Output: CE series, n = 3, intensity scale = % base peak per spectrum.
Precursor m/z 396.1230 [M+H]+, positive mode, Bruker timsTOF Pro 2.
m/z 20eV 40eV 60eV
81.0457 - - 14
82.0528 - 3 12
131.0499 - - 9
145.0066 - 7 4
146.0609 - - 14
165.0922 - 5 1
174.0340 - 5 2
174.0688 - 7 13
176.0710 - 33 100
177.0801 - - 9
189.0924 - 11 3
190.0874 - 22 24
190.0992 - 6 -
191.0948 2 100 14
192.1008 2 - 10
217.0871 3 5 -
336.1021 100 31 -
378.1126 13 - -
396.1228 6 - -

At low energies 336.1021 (C15H18N3O4S+) dominates the spectrum; 176.0710 (C10H10NO2+) does so at high energies.
fragments	378.1126 C17H20N3O5S+; 336.1021 C15H18N3O4S+; 191.0948 C11H13NO2+; 190.0874 C11H12NO2+; 189.0924 C12H13O2+; 176.0710 C10H10NO2+; 174.0688 C6H12N3OS+; 82.0528 C4H6N2+
formula	C17H21N3O6S
smiles	COc1cc2c(cc1OC)C(CC(=O)O)N(S(=O)(=O)c1ccnn1C)CC2
